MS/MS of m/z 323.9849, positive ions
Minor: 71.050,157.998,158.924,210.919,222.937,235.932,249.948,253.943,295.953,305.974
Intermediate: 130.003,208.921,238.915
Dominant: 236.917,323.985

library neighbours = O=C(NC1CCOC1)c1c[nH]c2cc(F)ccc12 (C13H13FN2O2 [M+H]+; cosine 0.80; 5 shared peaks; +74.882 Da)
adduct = [M+H]+
neutral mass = 322.9769
formula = C11H9BrF3NO2
fragments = 236.917 C7HBrF3O+; 208.921 C6HBrF3+; 130.003 C6HF3+
smiles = O=C(NC1CCOC1)c1c(F)cc(Br)c(F)c1F
instrument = Bruker timsTOF Pro 2
collision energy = stepped 20/40/60 eV
ccs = 155.9
